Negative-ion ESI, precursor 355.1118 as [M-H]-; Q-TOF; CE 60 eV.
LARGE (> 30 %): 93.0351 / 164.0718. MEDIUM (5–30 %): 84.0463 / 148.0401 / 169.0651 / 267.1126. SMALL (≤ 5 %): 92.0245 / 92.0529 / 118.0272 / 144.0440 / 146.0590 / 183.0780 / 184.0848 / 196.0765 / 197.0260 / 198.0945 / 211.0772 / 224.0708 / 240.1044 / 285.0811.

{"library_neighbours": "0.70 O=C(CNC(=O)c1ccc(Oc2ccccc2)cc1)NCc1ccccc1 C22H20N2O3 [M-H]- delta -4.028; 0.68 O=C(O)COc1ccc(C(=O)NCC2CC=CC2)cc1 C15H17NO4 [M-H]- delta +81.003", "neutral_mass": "356.1195", "formula": "C19H20N2O3S", "fragments": "267.1126 C16H15N2O2-, 164.0718 C9H10NO2-, 148.0401 C8H6NO2-, 93.0351 C6H5O-, 84.0463 C4H6NO-", "smiles": "CC(=O)N1CSCC1C(=O)NCc1cccc(Oc2ccccc2)c1"}
